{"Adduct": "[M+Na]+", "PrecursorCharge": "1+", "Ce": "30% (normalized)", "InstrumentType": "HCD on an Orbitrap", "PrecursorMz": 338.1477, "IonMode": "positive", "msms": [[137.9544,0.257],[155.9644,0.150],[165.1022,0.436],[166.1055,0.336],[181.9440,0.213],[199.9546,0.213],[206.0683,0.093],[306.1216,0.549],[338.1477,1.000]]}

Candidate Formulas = C17H21N3O3 (+0.6 ppm), C10H27ClN5O2P (-1.9 ppm), C14H22FN3O4 (-3.0 ppm), C12H21F4N3O2 (+4.7 ppm); 17 CHNOPSFCl formulas within 5 ppm
Formula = C17H21N3O3
Smiles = COC1(C(=O)Nc2cc(C)n(-c3ccccc3)n2)CCOCC1
